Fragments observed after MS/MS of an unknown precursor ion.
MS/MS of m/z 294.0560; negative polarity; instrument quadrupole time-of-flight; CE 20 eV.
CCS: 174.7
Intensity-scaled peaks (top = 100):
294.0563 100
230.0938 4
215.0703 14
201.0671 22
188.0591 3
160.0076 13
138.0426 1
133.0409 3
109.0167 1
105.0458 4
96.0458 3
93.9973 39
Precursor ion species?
[M-H]-
Deduce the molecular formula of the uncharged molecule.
C12H13N3O4S
Tentative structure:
CNS(=O)(=O)c1cc(C(=O)NCc2cccnc2)co1
